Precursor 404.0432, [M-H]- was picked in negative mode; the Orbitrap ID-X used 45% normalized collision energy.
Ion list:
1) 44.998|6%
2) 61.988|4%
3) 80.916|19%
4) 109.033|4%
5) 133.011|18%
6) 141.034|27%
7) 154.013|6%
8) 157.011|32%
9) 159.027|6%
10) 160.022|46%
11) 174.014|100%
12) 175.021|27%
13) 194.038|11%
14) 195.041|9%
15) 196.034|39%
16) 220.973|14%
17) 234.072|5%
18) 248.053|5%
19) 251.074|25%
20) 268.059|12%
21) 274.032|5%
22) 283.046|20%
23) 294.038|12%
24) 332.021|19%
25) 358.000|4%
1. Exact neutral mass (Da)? 405.0505
2. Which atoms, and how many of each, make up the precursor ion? C19H15FNO4S2-
3. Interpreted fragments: 196.034 C13H8S-; 174.014 C10H6OS-; 157.011 C10H5S-
4. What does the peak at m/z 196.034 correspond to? C13H8S-
5. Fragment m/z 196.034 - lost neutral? C6H7FNO4S
6. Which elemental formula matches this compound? C19H16FNO4S2
7. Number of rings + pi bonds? 12
8. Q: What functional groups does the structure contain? ester, aniline nitrogen, sulfonamide, benzene ring, thiophene, aryl fluoride
9. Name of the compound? ethyl 3-[(2-fluorophenyl)sulfamoyl]-4-phenylthiophene-2-carboxylate
10. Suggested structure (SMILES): CCOC(=O)c1scc(-c2ccccc2)c1S(=O)(=O)Nc1ccccc1F
